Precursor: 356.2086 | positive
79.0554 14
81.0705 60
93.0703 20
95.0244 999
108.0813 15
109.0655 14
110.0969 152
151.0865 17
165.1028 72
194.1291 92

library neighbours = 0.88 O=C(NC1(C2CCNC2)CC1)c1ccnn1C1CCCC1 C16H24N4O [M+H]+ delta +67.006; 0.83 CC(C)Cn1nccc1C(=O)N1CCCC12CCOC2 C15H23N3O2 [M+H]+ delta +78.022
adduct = [M+H]+
candidate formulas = C19H25N5O2 (+1.4 ppm), C11H29N7O4S (+3.2 ppm), C14H25F4N5O (+5.1 ppm), C12H30FN7S2 (+7.1 ppm); 34 CHNOPSFCl formulas within 10 ppm
formula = C19H25N5O2
groups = amide, pyrrolidine, pyrazole
smiles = Cc1noc(C23CCCC2CN(C(=O)c2ccnn2C2CCCC2)C3)n1
instrument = Bruker timsTOF Pro 2
collision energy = 60 eV
ccs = 185.0
